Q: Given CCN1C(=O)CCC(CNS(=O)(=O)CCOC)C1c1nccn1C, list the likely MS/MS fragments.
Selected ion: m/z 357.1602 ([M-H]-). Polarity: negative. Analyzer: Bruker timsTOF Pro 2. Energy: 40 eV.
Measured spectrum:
+++ [> 30 %] | 63.9636 [O2S-] 93.0019 [C2H5O2S-] 138.0230 [C3H8NO3S-] 357.1597 [C15H25N4O4S-]
++ [5–30 %] | 64.9716 [HO2S-] 79.9823 [H2NO2S-] 91.9807 [CH2NO2S-] 138.0277
+ [≤ 5 %] | 96.0440 98.0621 [C5H8NO-] 149.1034 325.1361 [C14H21N4O3S-]
CCS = 184.6
